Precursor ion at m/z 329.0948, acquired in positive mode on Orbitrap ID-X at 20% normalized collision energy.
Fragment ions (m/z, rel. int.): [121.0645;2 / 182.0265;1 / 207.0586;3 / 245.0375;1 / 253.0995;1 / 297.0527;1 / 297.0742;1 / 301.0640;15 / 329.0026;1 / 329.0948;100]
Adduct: [M+H]+
Neutral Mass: 328.0882
Precursor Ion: C17H17N2O3S+
Fragments: 301.0640 C15H13N2O3S+
Neutral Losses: C2H4 (ethylene) to 301.0640
Formula: C17H16N2O3S
Rdbe: 11
Groups: ester; benzene ring; thiophene; pyrimidine
Smiles: CCOC(=O)c1sc2nc(Cc3ccccc3)[nH]c(=O)c2c1C
Name: ethyl 2-benzyl-5-methyl-4-oxo-3,4-dihydrothieno[2,3-d]pyrimidine-6-carboxylate
